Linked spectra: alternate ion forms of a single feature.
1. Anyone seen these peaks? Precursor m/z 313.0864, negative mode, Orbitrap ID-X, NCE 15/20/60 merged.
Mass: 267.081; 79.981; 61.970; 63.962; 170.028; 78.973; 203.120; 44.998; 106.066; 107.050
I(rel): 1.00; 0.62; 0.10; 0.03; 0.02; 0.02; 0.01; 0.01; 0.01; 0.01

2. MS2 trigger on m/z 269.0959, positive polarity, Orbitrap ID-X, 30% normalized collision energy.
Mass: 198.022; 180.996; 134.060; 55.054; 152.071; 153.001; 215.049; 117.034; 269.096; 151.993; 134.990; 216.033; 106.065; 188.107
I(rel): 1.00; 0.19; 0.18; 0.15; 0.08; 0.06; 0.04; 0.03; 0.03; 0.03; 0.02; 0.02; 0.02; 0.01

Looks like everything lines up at 268.0882 from 313.0864 as [M+HCOO]-, 268.0886 from 269.0959 as [M+H]+ neutral.
Q: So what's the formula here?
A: C12H16N2O3S
Q: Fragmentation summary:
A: from the [M+H]+ precursor, 198.022 C8H8NO3S+; 180.996 C8H5O3S+; 153.001 C7H5O2S+; 134.060 C8H8NO+; 55.054 C4H7+
Q: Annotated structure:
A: c1(C(=O)NCC2CC2)cc(C)ccc1S(N)(=O)=O
